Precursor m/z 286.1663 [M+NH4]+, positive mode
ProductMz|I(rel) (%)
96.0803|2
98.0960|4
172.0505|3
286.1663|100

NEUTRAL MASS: 268.1324
FORMULA: C15H16N4O
SMILES: c1ccc2c(c1)ncn2CCc1noc(C2CCC2)n1
INSTRUMENT: Orbitrap ID-X
COLLISION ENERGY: NCE 20%
